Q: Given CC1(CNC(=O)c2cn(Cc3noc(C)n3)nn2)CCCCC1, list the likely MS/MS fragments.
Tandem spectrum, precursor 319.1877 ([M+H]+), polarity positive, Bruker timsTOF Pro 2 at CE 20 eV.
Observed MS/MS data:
111.117:148 128.144:353 164.046:504 207.150:164 249.172:999 263.188:138 291.183:160 319.189:173
